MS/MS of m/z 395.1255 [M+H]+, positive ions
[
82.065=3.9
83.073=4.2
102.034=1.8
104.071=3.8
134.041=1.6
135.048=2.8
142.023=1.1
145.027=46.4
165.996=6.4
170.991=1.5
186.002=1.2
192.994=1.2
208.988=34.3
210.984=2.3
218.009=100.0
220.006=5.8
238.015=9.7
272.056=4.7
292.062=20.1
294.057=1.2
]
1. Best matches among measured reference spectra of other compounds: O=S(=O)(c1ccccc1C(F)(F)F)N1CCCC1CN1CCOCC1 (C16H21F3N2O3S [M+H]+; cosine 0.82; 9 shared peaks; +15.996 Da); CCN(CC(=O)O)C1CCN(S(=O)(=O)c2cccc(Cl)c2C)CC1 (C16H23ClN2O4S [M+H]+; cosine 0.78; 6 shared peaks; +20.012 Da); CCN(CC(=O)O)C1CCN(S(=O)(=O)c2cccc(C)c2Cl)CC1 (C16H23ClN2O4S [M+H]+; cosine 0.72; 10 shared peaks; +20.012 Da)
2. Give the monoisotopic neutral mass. 394.1174
3. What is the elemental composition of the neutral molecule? C16H21F3N2O4S
4. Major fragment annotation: 292.062 C12H13F3NO2S+, 272.056 C12H12F2NO2S+, 238.015 C8H7F3NO2S+, 208.988 C7H4F3O2S+, 145.027 C7H4F3+, 104.071 C4H10NO2+, 83.073 C5H9N+, 82.065 C5H8N+
5. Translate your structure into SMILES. CCN(CC(=O)O)C1CCN(S(=O)(=O)c2ccccc2C(F)(F)F)CC1
6. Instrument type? Bruker timsTOF Pro 2
7. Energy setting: 40 eV
8. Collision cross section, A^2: 181.4
